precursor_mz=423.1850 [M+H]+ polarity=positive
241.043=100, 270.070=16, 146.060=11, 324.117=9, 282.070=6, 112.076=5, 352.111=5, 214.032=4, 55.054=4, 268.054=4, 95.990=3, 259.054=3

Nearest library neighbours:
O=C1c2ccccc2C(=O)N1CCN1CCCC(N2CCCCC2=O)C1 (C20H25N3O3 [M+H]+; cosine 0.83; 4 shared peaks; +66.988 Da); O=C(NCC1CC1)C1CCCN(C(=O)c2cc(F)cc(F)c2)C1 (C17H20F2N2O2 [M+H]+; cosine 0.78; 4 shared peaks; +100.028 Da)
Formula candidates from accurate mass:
C23H26N4O2S (+0.2 ppm), C12H31FN6O5S2 (-1.0 ppm), C18H29F2N2O5P (-1.2 ppm), C17H32Cl2N6S (-2.1 ppm), C19H34O6S2 (-4.6 ppm); 81 CHNOPSFCl formulas within 5 ppm
Predicted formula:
C23H26N4O2S
Propose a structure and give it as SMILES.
Cc1ccc(-n2c(N3CCC(C(=O)NCC4CC4)CC3)nc3ccsc3c2=O)cc1
Best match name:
N-(CYCLOPROPYLMETHYL)-1-[3-(4-METHYLPHENYL)-4-OXO-3H,4H-THIENO[3,2-D]PYRIMIDIN-2-YL]PIPERIDINE-4-CARBOXAMIDE
Instrument:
Orbitrap ID-X
Collision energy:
60% (normalized)
